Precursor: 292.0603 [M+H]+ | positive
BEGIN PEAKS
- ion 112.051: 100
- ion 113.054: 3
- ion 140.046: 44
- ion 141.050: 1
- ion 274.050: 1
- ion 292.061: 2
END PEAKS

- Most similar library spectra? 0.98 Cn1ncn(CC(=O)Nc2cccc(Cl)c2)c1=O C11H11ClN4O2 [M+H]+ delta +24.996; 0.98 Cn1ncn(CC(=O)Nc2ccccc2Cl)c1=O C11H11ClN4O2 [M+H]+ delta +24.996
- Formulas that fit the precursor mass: C9H10F5NO4 (+0.1 ppm), C12H10ClN5O2 (+2.5 ppm), C11H18NO2PS2 (+4.7 ppm), C9H16ClF2NO3S (+7.8 ppm), C7H8ClF2N9 (-10.0 ppm); 52 CHNOPSFCl formulas within 10 ppm
- Proposed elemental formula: C12H10ClN5O2
- SMILES: C(#N)c1ccc(NC(=O)Cn2cnn(C)c2=O)cc1Cl
- Putative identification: N-(3-chloro-4-cyanophenyl)-2-(1-methyl-5-oxo-4,5-dihydro-1H-1,2,4-triazol-4-yl)acetamide
- Instrument: Bruker timsTOF Pro 2
- CE: 20 eV
